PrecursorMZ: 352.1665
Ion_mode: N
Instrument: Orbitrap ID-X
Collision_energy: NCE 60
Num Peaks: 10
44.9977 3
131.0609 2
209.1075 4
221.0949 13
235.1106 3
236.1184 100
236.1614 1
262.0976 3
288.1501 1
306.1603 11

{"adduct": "[M+HCOO]-", "neutral_mass": "307.1685", "formula": "C19H21N3O", "fragments": "306.1603 C19H20N3O-; 236.1184 C15H14N3-; 209.1075 C14H13N2-", "smiles": "CCCC(=O)Nc1cc(-c2nc3ccc(C)cc3[nH]2)ccc1C", "name": "N-[2-METHYL-5-(6-METHYL-1H-1,3-BENZODIAZOL-2-YL)PHENYL]BUTANAMIDE"}
